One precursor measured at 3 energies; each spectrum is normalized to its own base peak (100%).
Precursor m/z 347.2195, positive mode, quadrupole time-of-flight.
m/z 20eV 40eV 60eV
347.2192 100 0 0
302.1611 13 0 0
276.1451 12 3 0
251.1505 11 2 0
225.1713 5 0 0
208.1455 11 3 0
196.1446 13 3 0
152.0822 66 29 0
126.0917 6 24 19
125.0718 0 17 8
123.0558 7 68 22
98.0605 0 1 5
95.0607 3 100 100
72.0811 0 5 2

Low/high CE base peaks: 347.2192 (C17H27N6O2+) / 95.0607 (C5H7N2+).
PRECURSOR_TYPE: [M+H]+
Give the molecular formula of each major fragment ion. 302.1611 C15H20N5O2+, 276.1451 C13H18N5O2+, 251.1505 C12H19N4O2+, 208.1455 C11H18N3O+, 196.1446 C10H18N3O+, 152.0822 C7H10N3O+, 126.0917 C7H12NO+, 125.0718 C6H9N2O+
Which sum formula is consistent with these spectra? C17H26N6O2
Connectivity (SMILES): CCN1CCOC(CNC(=O)Cc2nc[nH]c2C)C1c1ccnn1C
